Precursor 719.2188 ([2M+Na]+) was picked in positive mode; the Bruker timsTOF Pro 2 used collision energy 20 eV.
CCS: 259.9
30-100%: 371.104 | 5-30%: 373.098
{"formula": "C17H20N2O4S", "fragments": "371.104 C17H20N2NaO4S+"}
